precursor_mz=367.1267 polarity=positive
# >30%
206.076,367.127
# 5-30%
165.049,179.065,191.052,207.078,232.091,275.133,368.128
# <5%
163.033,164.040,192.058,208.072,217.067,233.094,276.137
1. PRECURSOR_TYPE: [M+H]+
2. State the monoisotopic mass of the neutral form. 366.1184
3. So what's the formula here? C16H22N4O2S2
4. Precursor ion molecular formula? C16H23N4O2S2+
5. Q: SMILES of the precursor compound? S1(=O)(=O)CCC(N2CCN(c3ncnc4sc(CC)cc34)CC2)C1
6. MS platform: Bruker timsTOF Pro 2
7. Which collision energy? stepped 20/40/60 eV
8. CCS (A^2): 186.8
